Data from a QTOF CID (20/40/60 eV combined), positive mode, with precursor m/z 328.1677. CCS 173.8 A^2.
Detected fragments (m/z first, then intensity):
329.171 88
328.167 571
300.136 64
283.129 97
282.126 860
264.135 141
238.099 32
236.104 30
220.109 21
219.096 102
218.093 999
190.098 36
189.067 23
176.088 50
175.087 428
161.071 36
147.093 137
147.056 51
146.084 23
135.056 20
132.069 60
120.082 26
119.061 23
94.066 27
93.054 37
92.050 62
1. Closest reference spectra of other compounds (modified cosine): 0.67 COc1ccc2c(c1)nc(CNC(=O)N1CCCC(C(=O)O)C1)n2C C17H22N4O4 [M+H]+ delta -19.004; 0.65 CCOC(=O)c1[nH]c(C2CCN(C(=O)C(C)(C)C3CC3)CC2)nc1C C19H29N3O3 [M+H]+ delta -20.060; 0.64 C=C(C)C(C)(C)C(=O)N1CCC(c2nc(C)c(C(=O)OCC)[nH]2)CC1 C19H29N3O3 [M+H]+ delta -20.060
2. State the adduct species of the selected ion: [M+H]+
3. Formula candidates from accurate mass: C15H22FN3O4 (+3.0 ppm), C13H27F2N3S2 (-3.1 ppm), C15H22F5NO (-5.3 ppm), C10H23ClFN7O2 (+5.6 ppm); 36 CHNOPSFCl formulas within 10 ppm
4. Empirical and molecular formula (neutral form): C15H22FN3O4
5. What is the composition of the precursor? C15H23FN3O4+
6. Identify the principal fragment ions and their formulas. 300.136 C13H19FN3O4+; 282.126 C13H17FN3O3+; 238.099 C11H13FN3O2+; 161.071 C9H9N2O+; 92.050 C3H7FNO+
7. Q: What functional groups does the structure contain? ester, carbamate, piperidine, imidazole
8. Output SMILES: CCOC(=O)c1[nH]c(C2CCN(C(=O)OCCF)CC2)nc1C
